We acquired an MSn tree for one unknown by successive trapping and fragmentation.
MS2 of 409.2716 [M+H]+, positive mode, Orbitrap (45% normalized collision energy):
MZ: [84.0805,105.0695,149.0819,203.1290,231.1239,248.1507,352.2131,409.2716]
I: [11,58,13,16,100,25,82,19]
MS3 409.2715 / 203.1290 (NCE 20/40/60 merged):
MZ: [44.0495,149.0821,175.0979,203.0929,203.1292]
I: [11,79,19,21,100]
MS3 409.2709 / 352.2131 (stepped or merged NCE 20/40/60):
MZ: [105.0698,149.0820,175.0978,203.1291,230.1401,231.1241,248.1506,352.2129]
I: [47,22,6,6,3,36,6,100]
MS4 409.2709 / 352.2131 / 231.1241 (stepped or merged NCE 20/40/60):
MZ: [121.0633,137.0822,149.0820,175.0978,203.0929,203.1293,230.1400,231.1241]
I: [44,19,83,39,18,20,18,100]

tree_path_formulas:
C23H33N6O+, minus C12H18N2O gives C11H15N4+
C23H33N6O+, minus C3H7N gives C20H26N5O+, minus C8H11N gives C12H15N4O+
Formula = C23H32N6O
Smiles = C1CN(c2ncncc2N2CCC(C(=O)NC(C)c3ccccc3)CC2)CCN1C
Name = 1-[4-(4-methylpiperazin-1-yl)pyrimidin-5-yl]-N-(1-phenylethyl)piperidine-4-carboxamide
